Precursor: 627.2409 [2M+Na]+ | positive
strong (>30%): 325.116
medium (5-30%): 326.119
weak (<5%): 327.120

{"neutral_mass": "302.1267", "formula": "C16H18N2O4", "instrument": "Bruker timsTOF Pro 2", "collision_energy": "40 eV", "ccs": "241.2"}
